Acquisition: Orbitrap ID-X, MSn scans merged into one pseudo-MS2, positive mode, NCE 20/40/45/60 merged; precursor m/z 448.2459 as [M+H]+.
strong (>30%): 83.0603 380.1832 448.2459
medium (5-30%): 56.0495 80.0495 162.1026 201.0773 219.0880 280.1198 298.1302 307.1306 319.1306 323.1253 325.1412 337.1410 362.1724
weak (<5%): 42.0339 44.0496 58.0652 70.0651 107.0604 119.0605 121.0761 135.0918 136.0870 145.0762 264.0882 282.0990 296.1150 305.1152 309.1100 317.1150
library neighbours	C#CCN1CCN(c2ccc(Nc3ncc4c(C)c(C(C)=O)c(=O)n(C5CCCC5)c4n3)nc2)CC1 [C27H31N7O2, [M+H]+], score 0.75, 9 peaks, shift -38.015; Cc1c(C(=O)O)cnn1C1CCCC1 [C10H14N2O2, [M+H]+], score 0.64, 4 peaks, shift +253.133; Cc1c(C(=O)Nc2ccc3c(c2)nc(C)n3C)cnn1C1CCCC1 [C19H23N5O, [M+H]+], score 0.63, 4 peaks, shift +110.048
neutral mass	447.2383
formula	C24H29N7O2
fragments	380.1832 C19H22N7O2+; 362.1724 C19H20N7O+; 337.1410 C17H17N6O2+; 319.1306 C17H15N6O+; 201.0773 C10H9N4O+; 162.1026 C9H12N3+; 83.0603 C4H7N2+; 56.0495 C3H6N+
name	Palbociclib
smiles	CC(=O)c1c(C)c2cnc(Nc3ccc(N4CCNCC4)cn3)nc2n(C2CCCC2)c1=O
